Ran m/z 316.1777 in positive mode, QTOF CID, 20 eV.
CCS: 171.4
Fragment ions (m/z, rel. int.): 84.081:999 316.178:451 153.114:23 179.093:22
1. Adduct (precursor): [M+H]+
2. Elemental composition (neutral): C16H21N5O2
3. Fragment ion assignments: 84.081 C5H10N+
4. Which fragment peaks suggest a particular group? 84.081 = tetrahydropyridinium (piperidine type)
5. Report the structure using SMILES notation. O=C(NCCOc1ccccc1)c1ncn(C2CCCNC2)n1
